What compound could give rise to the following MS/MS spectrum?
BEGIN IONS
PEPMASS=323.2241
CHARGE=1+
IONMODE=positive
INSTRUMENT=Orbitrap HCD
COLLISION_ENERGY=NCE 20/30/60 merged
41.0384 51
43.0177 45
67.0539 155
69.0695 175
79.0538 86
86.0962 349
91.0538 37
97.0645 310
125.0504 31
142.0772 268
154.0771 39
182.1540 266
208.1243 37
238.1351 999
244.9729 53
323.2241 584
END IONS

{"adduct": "[M+H]+", "neutral_losses": "C5H11N (piperidine) to 238.1351", "formula": "C17H27FN4O", "groups": "tertiary amine, aniline nitrogen, piperidine, pyrimidine, aryl fluoride", "smiles": "Cc1nc(C)c(F)c(NCC2(N3CCCCC3)CCOCC2)n1"}
